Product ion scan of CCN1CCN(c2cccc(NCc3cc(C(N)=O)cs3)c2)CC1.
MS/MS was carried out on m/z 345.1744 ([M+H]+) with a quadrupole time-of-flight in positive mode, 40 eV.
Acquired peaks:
Tall at m/z 140.017, 299.110, 314.121, 205.158, 345.176, 274.102, 229.081, 147.092.
